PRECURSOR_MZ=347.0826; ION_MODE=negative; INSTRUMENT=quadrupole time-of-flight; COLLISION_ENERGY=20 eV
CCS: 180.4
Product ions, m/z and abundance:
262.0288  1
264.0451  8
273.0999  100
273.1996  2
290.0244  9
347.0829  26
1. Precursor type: [M-H]-
2. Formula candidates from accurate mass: C11H19ClF2N2O6 (-0.3 ppm), C8H22ClN6O3PS (-0.4 ppm), C15H16N4O4S (+1.9 ppm), C10H23Cl2N4O3P (+4.0 ppm), C11H20F3N2O3PS (+4.1 ppm); 106 CHNOPSFCl formulas within 10 ppm
3. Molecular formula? C15H16N4O4S
4. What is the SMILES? C=CCNC(=O)CSc1nc2nc(C)cc(C(=O)OC)c2c(=O)[nH]1
